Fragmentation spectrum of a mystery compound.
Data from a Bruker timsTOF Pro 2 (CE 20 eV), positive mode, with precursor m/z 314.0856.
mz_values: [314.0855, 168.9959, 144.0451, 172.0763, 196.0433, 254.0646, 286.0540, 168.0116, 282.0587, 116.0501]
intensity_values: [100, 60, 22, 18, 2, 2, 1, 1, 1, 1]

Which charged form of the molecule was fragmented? [M+H]+. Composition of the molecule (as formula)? C17H15NO3S. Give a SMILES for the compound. C#Cc1cccc(N(CC)C(=O)c2ccc(C(=O)OC)s2)c1.
